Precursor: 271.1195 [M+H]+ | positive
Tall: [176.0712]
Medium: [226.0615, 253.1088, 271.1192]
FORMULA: C14H14N4O2
FRAGMENTS: 253.1088 C14H13N4O+; 226.0615 C12H8N3O2+; 176.0712 C10H10NO2+
RDBE: 10
GROUPS: amide; benzene ring
SMILES: CN(C)C(=O)c1ccc(C(=O)Nc2cnccn2)cc1
INSTRUMENT: Bruker timsTOF Pro 2
COLLISION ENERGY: 20 eV
CCS: 169.2
